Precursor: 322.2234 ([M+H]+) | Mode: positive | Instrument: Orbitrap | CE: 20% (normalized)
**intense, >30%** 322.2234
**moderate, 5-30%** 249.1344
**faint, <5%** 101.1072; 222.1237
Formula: C16H27N5O2. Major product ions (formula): 249.1344 C12H17N4O2+. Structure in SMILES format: Cc1cc(C(=O)N2CCN(C)CC2)nn1CC(=O)NCC(C)C.
